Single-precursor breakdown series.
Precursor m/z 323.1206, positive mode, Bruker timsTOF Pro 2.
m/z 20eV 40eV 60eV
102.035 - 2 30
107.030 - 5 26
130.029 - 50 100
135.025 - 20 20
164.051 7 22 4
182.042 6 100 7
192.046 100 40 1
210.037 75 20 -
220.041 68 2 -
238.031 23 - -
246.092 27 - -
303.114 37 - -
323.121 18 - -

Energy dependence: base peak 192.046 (C10H7FNO2+) at low CE -> 130.029 (C8H4NO+) at high CE.
Q: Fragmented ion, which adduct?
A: [M+H]+
Q: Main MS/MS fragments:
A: 303.114 C16H16FN2O3+; 238.031 C11H6F2NO3+; 220.041 C11H7FNO3+; 210.037 C10H6F2NO2+; 192.046 C10H7FNO2+; 182.042 C9H6F2NO+; 164.051 C9H7FNO+; 130.029 C8H4NO+
Q: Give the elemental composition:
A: C16H16F2N2O3
Q: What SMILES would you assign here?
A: O=C1N(CC(=O)NCC2CCC2)C(=O)c2ccccc2C1(F)F
Q: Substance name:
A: N-(cyclobutylmethyl)-2-(4,4-difluoro-1,3-dioxo-1,2,3,4-tetrahydroisoquinolin-2-yl)acetamide
